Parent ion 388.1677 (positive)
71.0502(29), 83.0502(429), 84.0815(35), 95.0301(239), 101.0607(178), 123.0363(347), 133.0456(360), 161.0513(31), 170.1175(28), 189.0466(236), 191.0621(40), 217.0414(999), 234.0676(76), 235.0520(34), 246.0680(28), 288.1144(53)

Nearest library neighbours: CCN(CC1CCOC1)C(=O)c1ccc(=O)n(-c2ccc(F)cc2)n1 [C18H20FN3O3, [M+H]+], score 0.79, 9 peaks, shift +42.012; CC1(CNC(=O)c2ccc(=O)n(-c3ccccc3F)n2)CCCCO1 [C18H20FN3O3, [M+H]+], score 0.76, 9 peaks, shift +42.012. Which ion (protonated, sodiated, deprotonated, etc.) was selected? [M+H]+. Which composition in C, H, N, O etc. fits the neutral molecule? C20H22FN3O4. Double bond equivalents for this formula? 11. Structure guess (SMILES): C(C)C1CN(C(=O)c2ccc(=O)n(-c3ccc(F)cc3)n2)CC2(CCOC2)O1. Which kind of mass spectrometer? Bruker timsTOF Pro 2. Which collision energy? 40 eV. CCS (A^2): 191.9.
